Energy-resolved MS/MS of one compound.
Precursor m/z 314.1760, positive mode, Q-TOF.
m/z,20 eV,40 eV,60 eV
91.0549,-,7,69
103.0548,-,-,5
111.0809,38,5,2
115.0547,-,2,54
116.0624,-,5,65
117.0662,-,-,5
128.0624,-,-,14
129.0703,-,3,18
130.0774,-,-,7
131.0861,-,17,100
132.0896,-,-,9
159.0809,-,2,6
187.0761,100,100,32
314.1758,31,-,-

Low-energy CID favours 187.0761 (C12H11O2+), whereas high-energy CID favours 131.0861 (C10H11+).
Which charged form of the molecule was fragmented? [M+H]+. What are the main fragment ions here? 187.0761 C12H11O2+, 131.0861 C10H11+, 129.0703 C10H9+, 128.0624 C10H8+, 116.0624 C9H8+, 115.0547 C9H7+, 111.0809 C7H11O+, 91.0549 C7H7+. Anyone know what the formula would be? C19H23NO3. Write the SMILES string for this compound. Cc1ccc(C)c2c(C)c(C(=O)NC3(C4CCOC4)CC3)oc12. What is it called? 3,4,7-trimethyl-N-[1-(oxolan-3-yl)cyclopropyl]-1-benzofuran-2-carboxamide.
